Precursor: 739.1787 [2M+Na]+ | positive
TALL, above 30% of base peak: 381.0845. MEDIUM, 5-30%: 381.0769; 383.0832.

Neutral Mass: 358.0941
Formula: C16H14F4N2O3
Precursor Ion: C32H28F8N4NaO6+
Rdbe: 9
Instrument: Bruker timsTOF Pro 2
Collision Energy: 40 eV
